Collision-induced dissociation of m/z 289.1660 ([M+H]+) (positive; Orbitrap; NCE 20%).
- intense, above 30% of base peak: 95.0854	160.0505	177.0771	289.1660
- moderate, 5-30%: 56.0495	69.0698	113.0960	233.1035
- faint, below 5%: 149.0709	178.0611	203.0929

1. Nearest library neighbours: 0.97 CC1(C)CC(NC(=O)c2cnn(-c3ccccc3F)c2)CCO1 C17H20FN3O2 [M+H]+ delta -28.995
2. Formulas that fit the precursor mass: C15H20N4O2 (+0.3 ppm), C7H22ClFN8O (-0.7 ppm), C10H23F3N4S (-2.9 ppm), C10H21ClN8 (+3.3 ppm), C12H21FN4O3 (-3.6 ppm); 10 CHNOPSFCl formulas within 5 ppm
3. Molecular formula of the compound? C15H20N4O2
4. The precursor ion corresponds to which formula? C15H21N4O2+
5. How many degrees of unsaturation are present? 8
6. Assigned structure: Cn1nnc2cc(C(=O)NC3CCOC(C)(C)C3)ccc21
